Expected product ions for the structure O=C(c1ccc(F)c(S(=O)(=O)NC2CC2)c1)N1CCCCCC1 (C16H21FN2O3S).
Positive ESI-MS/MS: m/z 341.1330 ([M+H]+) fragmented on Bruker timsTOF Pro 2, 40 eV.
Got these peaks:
+++ (>30%): 221.122,242.028 | ++ (5-30%): 98.097,109.046,122.017,123.025,130.066,137.040,150.036,151.043,158.061,164.051,170.992,186.987,220.114,341.134 | + (<5%): 135.061,286.091
CCS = 180.3
